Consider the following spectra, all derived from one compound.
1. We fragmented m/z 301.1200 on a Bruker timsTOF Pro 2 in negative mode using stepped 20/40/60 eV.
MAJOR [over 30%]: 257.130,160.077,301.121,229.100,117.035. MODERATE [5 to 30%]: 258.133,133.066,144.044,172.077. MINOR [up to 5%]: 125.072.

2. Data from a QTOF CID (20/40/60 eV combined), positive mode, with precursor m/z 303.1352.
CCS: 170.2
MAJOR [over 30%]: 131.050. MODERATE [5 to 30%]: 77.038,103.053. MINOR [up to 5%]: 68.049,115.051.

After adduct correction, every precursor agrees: 302.1273 from 301.1200 as [M-H]-; 302.1279 from 303.1352 as [M+H]+.
{"formula": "C16H18N2O4", "fragments": "from the [M+H]+ precursor, 131.050 C9H7O+, 103.053 C8H7+, 77.038 C6H5+", "smiles": "CN(Cc1cc2ccccc2o1)C(=O)C1CCC(C(=O)O)N1"}
